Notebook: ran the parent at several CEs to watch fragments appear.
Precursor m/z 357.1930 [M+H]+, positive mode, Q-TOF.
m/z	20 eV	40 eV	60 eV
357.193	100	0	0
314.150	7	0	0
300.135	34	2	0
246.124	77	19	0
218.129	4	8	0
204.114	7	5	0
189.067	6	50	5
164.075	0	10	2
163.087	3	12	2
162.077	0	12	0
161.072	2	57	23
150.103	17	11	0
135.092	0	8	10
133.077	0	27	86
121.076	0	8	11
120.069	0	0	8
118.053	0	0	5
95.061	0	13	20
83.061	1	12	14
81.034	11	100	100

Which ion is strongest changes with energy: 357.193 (C19H25N4O3+) at the low end, 81.034 (C5H5O+) at the high end.
1. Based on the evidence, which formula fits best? C19H24N4O3
2. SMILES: CN(Cc1ccco1)C(=O)C1CCC(=O)N(C2CC2)C1c1nccn1C
